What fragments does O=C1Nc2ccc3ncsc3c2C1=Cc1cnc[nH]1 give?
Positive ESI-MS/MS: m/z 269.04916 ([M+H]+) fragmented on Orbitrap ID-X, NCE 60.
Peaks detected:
ABUNDANT (over 30%):
208.07452 197.01691 224.02805 [C12H6N3S+] 187.03252 214.04361 241.05476 [C12H9N4S+] 215.02769 242.03865
LESS ABUNDANT (5 to 30%):
251.03891 [C13H7N4S+] 269.04974 [C13H9N4OS+] 235.06186 173.01689 [C9H5N2S+]
